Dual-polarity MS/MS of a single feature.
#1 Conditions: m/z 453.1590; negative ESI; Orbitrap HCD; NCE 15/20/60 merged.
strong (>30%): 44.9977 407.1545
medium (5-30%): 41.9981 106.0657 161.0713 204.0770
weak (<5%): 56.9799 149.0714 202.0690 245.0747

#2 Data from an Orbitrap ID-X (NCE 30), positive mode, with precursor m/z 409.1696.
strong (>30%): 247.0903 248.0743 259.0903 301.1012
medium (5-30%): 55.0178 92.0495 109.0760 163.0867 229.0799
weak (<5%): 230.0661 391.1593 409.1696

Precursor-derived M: 408.1608 from 453.1590 as [M+HCOO]-; 408.1623 from 409.1696 as [M+H]+.
formula: C22H24N4O2S
fragments: from the [M+H]+ precursor, 301.1012 C16H17N2O2S+; 259.0903 C14H15N2OS+; 247.0903 C13H15N2OS+; 163.0867 C9H11N2O+; 109.0760 C6H9N2+
smiles: CC(C)c1ccc(-c2nc(C(=O)NCCC(=O)NCc3cccnc3)cs2)cc1
